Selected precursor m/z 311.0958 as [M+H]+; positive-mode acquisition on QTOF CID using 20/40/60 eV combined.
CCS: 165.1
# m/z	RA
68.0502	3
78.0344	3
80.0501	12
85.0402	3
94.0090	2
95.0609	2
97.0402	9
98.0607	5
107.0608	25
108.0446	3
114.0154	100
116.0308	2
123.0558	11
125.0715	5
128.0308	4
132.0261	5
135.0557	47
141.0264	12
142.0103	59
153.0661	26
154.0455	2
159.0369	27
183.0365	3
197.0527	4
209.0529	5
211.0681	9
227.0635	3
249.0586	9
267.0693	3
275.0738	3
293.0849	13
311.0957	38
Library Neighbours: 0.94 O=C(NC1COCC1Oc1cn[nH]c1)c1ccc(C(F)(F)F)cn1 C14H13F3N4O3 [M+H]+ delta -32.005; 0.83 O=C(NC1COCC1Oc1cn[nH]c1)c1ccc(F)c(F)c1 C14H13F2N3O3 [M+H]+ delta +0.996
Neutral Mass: 310.0877
Candidate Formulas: C13H12F2N4O3 (+2.5 ppm), C12H17ClF2N2O3 (-3.4 ppm), C8H18F3N2O5P (-6.5 ppm), C8H18F4N4S2 (-7.7 ppm); 57 CHNOPSFCl formulas within 10 ppm
Formula: C13H12F2N4O3
Rdbe: 9
Groups: amide; pyridine; pyrazole; aryl fluoride
Smiles: O=C(NC1COCC1Oc1cn[nH]c1)c1ncc(F)cc1F
